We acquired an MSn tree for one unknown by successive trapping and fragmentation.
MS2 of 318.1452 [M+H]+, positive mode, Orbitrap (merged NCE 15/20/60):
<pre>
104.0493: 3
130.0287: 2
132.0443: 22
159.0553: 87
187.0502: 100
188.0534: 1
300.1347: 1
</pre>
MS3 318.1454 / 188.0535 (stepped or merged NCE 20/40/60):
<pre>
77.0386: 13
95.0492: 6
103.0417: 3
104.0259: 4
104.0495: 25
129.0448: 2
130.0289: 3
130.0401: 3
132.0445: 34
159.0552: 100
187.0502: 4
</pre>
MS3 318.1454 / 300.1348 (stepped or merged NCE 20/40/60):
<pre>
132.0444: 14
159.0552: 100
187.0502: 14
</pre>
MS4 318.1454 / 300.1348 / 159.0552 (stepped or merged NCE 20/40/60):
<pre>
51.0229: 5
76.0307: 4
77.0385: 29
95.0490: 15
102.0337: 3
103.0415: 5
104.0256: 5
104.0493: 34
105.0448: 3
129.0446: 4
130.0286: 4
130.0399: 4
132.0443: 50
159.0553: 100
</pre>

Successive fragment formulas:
C16H20N3O4+, minus H2O gives C16H18N3O3+, minus C7H11NO2 gives C9H7N2O+
- Deduce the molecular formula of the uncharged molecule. C16H19N3O4
- In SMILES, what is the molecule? n1cc2ccccc2c(=O)n1CC(=O)NC(CC(C)C)C(=O)O
